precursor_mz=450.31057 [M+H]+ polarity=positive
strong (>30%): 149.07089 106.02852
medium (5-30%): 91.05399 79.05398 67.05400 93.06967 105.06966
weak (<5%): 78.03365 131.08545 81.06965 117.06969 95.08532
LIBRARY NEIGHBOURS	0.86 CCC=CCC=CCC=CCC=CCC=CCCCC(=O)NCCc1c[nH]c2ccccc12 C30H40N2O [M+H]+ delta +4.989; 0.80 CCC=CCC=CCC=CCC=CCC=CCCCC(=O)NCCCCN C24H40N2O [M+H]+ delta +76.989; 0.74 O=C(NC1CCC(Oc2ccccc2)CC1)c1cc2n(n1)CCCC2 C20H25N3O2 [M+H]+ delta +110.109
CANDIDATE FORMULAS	C20H43N5O4S (-0.6 ppm), C23H39F4N3O (+0.8 ppm), C20H40F5N3O2 (-1.7 ppm), C28H39N3O2 (-2.1 ppm), C24H35N9 (+3.9 ppm); 22 CHNOPSFCl formulas within 5 ppm
FORMULA	C28H39N3O2
FRAGMENTS	149.07089 C8H9N2O+; 106.02852 C6H4NO+; 105.06966 C8H9+; 93.06967 C7H9+; 91.05399 C7H7+; 79.05398 C6H7+; 78.03365 C5H4N+; 67.05400 C5H7+
GROUPS	amide, pyridine
NAME	Nicodicosapent
SMILES	C(C)C=CCC=CCC=CCC=CCC=CCCCC(=O)NCCNC(=O)c1cccnc1
INSTRUMENT	Orbitrap ID-X
COLLISION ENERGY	NCE 60%
